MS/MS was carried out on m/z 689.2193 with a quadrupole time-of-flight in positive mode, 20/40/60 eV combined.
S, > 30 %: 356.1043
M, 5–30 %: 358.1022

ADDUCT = [2M+Na]+
FORMULA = C16H19N3O3S
